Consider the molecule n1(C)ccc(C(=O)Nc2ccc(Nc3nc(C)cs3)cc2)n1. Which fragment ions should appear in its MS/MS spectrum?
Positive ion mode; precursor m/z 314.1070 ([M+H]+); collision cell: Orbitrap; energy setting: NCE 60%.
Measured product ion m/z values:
(54.034, 0.07)|(109.039, 1.00)|(127.050, 0.46)
